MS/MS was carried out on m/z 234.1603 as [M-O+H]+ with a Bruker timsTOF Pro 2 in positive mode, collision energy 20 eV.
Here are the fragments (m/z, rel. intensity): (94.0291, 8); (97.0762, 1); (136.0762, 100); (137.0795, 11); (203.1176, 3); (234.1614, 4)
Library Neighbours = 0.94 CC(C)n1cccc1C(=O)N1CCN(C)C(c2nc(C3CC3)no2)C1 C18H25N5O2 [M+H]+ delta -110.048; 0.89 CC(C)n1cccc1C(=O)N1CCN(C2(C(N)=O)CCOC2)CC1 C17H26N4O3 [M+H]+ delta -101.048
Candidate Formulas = C13H19N3O2 (+0.8 ppm), C10H20FN3O3 (-3.7 ppm), C8H20ClN7 (+4.3 ppm), C11H24NO3P (-5.8 ppm), C12H24ClNO2 (-6.5 ppm)
Formula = C13H19N3O2
Smiles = CNC(=O)N1CCN(c2cccc(OC)c2)CC1
